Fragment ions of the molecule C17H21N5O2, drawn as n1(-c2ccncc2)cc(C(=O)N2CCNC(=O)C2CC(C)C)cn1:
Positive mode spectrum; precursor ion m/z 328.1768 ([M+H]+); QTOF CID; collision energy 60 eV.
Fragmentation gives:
+ 0-5%:
131.061 [C8H7N2+] 174.066 [C9H8N3O+]
++ 5-30%:
78.034 [C5H4N+] 105.045 [C6H5N2+] 117.045 [C7H5N2+] 121.040 [C6H5N2O+] 172.051 [C9H6N3O+]
+++ 30-100%:
79.042 [C5H5N+] 118.053 [C7H6N2+] 144.056 [C8H6N3+] 145.040 145.064
CCS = 186.3
